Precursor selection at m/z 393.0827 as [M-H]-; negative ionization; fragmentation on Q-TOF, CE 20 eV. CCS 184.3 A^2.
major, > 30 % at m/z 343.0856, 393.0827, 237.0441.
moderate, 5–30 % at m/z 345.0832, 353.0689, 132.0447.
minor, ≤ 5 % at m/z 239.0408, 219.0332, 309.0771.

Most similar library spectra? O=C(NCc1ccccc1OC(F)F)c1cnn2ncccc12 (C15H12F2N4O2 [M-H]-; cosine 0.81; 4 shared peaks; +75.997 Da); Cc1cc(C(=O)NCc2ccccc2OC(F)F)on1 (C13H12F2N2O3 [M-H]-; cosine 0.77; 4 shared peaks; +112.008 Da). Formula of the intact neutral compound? C19H17ClF2N2O3. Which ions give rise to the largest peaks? 353.0689 C19H14ClN2O3-; 343.0856 C18H16ClN2O3-; 237.0441 C11H10ClN2O2-; 219.0332 C11H8ClN2O-; 132.0447 C8H6NO-. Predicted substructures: amide, lactam, benzene ring, aryl chloride. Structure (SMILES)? O=C(NCc1ccccc1OC(F)F)c1ccc(Cl)cc1N1CCCC1=O.
